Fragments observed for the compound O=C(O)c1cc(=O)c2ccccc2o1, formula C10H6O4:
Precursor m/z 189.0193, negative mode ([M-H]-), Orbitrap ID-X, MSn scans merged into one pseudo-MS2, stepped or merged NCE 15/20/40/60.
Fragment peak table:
Strong [>30%] at m/z 145.0292 [C9H5O2-].
Medium [5-30%] at m/z 93.0344; 101.0395 [C8H5-].
